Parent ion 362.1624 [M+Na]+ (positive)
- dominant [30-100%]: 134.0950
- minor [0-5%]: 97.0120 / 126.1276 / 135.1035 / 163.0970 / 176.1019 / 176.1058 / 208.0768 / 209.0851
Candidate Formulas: C15H25N5O2S (+0.8 ppm), C12H23F6N3O (-4.0 ppm), C17H26ClN3O2 (+5.4 ppm), C15H22FN5O3 (+7.4 ppm); 32 CHNOPSFCl formulas within 10 ppm
Formula: C15H25N5O2S
Fragments: 134.0950 C7H13NNa+
Smiles: CC1CC(C)CN(C(=O)CSc2nnnn2C2CCOCC2)C1
Instrument: Bruker timsTOF Pro 2
Collision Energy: 40 eV
Ccs: 192.8
